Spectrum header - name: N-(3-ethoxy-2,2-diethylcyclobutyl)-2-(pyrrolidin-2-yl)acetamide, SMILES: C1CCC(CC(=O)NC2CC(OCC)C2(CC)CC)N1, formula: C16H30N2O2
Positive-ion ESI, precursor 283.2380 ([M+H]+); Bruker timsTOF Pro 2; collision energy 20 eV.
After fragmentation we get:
> 30 %: 283.2385 [C16H31N2O2+] 214.1809 [C12H24NO2+]. 5–30 %: 168.1392 [C10H18NO+] 155.1440 [C10H19O+] 126.1287 [C8H16N+] 109.1021 [C8H13+] 70.0667 [C4H8N+]. ≤ 5 %: 172.1704 [C10H22NO+].
CCS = 177.7
